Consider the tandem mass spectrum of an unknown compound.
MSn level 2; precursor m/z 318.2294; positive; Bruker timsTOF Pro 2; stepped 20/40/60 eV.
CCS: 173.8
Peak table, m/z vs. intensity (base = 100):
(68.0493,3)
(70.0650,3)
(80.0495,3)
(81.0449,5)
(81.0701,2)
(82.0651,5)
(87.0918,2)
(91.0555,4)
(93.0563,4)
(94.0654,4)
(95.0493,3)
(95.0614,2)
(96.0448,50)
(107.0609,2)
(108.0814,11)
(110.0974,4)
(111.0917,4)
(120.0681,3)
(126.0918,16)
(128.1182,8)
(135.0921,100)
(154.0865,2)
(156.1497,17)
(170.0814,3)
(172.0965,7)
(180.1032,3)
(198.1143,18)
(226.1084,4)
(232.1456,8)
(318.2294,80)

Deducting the [M+H]+ adduct from the precursor gives 318.2294 - 1.0073 = 317.2221 Da.
Formula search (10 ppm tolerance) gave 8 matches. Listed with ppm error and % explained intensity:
C17H27N5O +1.8 ppm, 95%
C14H28FN5O2 -1.8 ppm, 55%
C15H32N3O2P -3.4 ppm, 56%
C14H31N5OS -8.9 ppm, 50%
Assigned: C17H27N5O; ppm error +1.8; rings + double bonds 7.
Going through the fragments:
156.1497 C8H18N3+, loss of C9H10N2O
135.0921 C8H11N2+, loss of C9H17N3O
126.0918 C7H12NO+, loss of C10H16N4
108.0814 C7H10N+, loss of C10H18N4O
96.0448 C5H6NO+, loss of C12H22N4
Parts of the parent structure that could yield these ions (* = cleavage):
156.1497 *N1CCC(N2CCNCC2)C1
135.0921 *C1c2c[nH]nc2CCC1C
96.0448 *C(=O)N1CCC(*)C1
Identified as 5-methyl-4-[3-(piperazin-1-yl)pyrrolidine-1-carbonyl]-4,5,6,7-tetrahydro-2H-indazole (C17H27N5O); SMILES: CC1CCc2n[nH]cc2C1C(=O)N1CCC(N2CCNCC2)C1
